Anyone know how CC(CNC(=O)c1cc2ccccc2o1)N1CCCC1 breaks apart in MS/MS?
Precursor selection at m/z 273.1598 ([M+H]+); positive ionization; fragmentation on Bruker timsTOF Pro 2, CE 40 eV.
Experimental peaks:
{"productMz": [89.039, 112.113, 145.029, 202.087],
 "h": [54, 25, 1000, 56]}
